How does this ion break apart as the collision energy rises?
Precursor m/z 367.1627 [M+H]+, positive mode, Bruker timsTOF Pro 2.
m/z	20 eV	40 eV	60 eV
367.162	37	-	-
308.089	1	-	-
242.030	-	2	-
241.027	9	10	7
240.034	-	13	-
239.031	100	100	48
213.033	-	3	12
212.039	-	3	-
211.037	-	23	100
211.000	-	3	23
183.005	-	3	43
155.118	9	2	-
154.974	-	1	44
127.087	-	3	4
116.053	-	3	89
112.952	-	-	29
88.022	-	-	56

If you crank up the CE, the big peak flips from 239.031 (C10H11N2OS2+) to 211.037 (C9H11N2S2+).
1. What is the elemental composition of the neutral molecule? C17H26N4OS2
2. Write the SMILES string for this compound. CCN(CC)c1nc2sc(C(=O)N3CCC(N(C)CC)C3)cc2s1
3. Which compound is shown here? 1-[2-(diethylamino)thieno[2,3-d][1,3]thiazole-5-carbonyl]-N-ethyl-N-methylpyrrolidin-3-amine
